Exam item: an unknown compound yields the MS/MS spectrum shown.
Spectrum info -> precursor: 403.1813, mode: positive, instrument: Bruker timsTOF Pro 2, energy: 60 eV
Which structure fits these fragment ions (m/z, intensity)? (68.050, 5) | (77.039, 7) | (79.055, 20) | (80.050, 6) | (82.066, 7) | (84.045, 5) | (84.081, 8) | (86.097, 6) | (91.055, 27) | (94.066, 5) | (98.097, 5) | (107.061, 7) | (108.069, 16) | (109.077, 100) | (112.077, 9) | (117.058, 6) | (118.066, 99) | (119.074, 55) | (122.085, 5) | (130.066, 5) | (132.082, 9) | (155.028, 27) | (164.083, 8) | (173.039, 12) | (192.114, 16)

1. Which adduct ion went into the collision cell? [M+H]+
2. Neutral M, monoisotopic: 402.1726
3. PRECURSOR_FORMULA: C20H27N4O3S+
4. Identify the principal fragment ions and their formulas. 119.074 C8H9N+; 118.066 C8H8N+; 109.077 C6H9N2+
5. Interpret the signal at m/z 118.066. C8H8N+
6. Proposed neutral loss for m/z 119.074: C12H18N3O3S
7. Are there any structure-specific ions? 91.055 = benzyl/tropylium; 77.039 = phenyl
8. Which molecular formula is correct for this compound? C20H26N4O3S
9. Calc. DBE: 10
10. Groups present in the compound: amide; aniline nitrogen; sulfonamide; benzene ring; pyrazole
11. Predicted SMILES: CCN(C(=O)Cn1nc(C)c(S(=O)(=O)N2CCc3ccccc32)c1C)C1CC1
